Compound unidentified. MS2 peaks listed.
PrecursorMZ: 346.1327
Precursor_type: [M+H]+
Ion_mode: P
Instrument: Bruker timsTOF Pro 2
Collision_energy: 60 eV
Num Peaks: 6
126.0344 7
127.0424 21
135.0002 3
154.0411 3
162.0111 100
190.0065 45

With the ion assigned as [M+H]+, the free molecule has mass 346.1327 - 1.0073 = 345.1254.
Taking C18H20ClN3O2 from the 64 candidates at 10 ppm (+3.0 ppm error, RDBE 10).
With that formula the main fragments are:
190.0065 C10H5ClNO+, loss of C8H16N2O
162.0111 C9H5ClN+, loss of C9H16N2O2
127.0424 C9H5N+, loss of C9H16ClN2O2
126.0344 C9H4N+, loss of C9H17ClN2O2
Cleavage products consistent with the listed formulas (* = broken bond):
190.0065 *C(=O)c1cc(Cl)cc2cccnc12
162.0111 *c1cc(Cl)cc2cccnc12
127.0424 *c1cc(*)c2ncccc2c1
126.0344 *c1cc(*)c2ncccc2c1
What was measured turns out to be N1(C(=O)c2cc(Cl)cc3cccnc23)CCCC(CCC(N)=O)C1, i.e. C18H20ClN3O2.
